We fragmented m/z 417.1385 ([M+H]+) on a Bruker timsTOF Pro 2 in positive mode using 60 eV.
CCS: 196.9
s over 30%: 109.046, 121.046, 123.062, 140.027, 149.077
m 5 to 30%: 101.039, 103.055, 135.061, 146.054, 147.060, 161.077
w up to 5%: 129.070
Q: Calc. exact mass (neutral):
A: 416.1303
Q: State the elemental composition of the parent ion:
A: C22H23ClFN2O3+
Q: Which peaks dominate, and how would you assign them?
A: 149.077 C10H10F+; 135.061 C9H8F+; 123.062 C8H8F+; 121.046 C8H6F+; 109.046 C7H6F+
Q: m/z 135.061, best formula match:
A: C9H8F+
Q: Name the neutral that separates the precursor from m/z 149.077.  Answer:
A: C12H13ClN2O3
Q: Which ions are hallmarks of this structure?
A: 109.046 = fluorobenzyl
Q: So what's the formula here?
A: C22H22ClFN2O3
Q: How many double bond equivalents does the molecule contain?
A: 12
Q: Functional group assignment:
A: amide, lactam, benzene ring, aryl fluoride, aryl chloride
Q: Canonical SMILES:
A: C1CC(C(=O)NC2CCN(c3ccccc3Cl)C2=O)(c2ccc(F)cc2)CCO1
Q: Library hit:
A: N-[1-(2-chlorophenyl)-2-oxopyrrolidin-3-yl]-4-(4-fluorophenyl)oxane-4-carboxamide
